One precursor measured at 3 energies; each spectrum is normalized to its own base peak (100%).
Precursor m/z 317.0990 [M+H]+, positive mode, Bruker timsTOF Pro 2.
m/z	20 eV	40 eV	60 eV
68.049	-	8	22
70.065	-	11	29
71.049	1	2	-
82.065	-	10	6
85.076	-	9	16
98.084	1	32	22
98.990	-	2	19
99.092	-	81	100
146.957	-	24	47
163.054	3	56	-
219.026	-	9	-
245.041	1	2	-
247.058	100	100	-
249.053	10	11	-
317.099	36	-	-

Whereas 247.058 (C9H15N2O2S2+) is the most intense fragment under gentle conditions, 99.092 (C5H11N2+) prevails under harsh ones.
FRAGMENTS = 247.058 C9H15N2O2S2+, 146.957 C4H3O2S2+, 99.092 C5H11N2+, 98.084 C5H10N2+, 82.065 C5H8N+, 70.065 C4H8N+, 68.049 C4H6N+
FORMULA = C13H20N2O3S2
SMILES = CC(C)C(=O)N1CCCN(S(=O)(=O)c2cccs2)CC1
